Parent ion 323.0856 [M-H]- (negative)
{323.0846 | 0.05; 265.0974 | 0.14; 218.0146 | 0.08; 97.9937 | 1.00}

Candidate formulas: C18H16N2O2S (-1.1 ppm), C12H19Cl2FN4O (+2.7 ppm), C20H17ClO2 (+3.6 ppm); 37 CHNOPSFCl formulas within 5 ppm. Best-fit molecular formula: C18H16N2O2S. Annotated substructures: amide, benzene ring, thiazole. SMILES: O=C(Nc1nccs1)c1ccc(OCCc2ccccc2)cc1. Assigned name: 4-(2-phenylethoxy)-N-(1,3-thiazol-2-yl)benzamide. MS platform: Orbitrap ID-X. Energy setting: NCE 45.
